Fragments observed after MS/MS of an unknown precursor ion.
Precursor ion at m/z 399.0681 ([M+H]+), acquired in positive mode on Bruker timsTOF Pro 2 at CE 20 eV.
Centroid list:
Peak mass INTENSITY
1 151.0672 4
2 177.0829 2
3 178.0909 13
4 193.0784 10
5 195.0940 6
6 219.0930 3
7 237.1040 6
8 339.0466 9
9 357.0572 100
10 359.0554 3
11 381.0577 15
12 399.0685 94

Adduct [M+H]+ -> M = 399.0681 - 1.0073 = 398.0608 Da
Of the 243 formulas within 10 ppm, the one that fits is C18H17Cl2FN2O3 (+2.0 ppm, RDBE 10).
Taking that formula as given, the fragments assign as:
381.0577 C18H16Cl2FN2O2+, loss of water (H2O)
357.0572 C16H16Cl2FN2O2+, loss of C2H2O
339.0466 C16H14Cl2FN2O+, loss of C2H4O2
178.0909 C10H11FN2+, loss of C8H7Cl2O3
151.0672 C8H8FN2+, loss of C10H10Cl2O3
Structural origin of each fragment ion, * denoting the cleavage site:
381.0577 *C(COc1c(Cl)cccc1Cl)CN1CCC(=O)Nc2cc(F)ccc21
357.0572 *CN(CC(O)COc1c(Cl)cccc1Cl)c1ccc(F)cc1N*
Answer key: 5-[3-(2,6-dichlorophenoxy)-2-hydroxypropyl]-8-fluoro-2,3,4,5-tetrahydro-1H-1,5-benzodiazepin-2-one (C18H17Cl2FN2O3); SMILES O(CC(O)CN1CCC(=O)Nc2cc(F)ccc21)c1c(Cl)cccc1Cl
Other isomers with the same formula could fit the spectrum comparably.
